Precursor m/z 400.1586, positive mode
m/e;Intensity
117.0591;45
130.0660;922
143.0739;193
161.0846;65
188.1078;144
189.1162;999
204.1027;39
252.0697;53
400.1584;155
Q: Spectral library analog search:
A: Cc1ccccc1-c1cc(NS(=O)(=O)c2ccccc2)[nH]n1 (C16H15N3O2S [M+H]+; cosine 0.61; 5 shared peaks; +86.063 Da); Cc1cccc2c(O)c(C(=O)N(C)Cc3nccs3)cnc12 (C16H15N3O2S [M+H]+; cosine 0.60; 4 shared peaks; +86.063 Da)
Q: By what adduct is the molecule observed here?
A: [M+H]+
Q: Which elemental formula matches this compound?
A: C22H25NO4S
Q: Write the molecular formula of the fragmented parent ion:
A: C22H26NO4S+
Q: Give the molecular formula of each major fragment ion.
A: 189.1162 C12H15NO+; 143.0739 C10H9N+; 130.0660 C9H8N+
Q: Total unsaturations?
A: 11
Q: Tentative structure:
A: CC1(C)Cc2cccc(S(=O)(=O)N3CC4(CCOCC4)c4ccccc43)c2O1
Q: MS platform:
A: Bruker timsTOF Pro 2
Q: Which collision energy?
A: 20/40/60 eV combined
Q: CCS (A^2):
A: 188.7
